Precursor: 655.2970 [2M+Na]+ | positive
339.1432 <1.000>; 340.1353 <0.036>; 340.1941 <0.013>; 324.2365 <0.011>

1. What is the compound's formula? C16H20N4O3
2. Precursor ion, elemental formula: C32H40N8NaO6+
3. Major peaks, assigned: 339.1432 C16H20N4NaO3+
4. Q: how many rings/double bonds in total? 9
5. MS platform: Bruker timsTOF Pro 2
6. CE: 20 eV
7. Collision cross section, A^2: 253.6
